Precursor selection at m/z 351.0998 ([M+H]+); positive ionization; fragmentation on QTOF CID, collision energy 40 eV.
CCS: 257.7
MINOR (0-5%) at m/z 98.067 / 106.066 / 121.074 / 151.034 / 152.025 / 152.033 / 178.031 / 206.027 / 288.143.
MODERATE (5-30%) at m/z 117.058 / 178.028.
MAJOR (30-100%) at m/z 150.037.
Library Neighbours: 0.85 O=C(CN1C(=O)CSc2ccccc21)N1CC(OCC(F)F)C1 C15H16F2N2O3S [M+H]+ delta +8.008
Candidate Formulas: C17H11FN6O2 (-0.7 ppm), C18H19ClO5 (+1.2 ppm), C12H11F5N6O (+3.1 ppm), C16H18N2O5S (-3.2 ppm); 110 CHNOPSFCl formulas within 10 ppm
Formula: C16H18N2O5S
Fragments: 206.027 C10H8NO2S+, 178.031 C9H8NOS+, 150.037 C8H8NS+, 117.058 C8H7N+, 106.066 C7H8N+
Smiles: O=C(O)CC1CN(C(=O)CN2C(=O)CSc3ccccc32)CCO1
